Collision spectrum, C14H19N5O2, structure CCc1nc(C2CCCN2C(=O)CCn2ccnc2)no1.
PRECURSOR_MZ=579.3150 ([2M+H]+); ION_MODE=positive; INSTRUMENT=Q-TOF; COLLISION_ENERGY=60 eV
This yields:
138.069 = 11
151.088 = 7
166.097 = 10
194.094 = 14
222.124 = 100
290.162 = 21
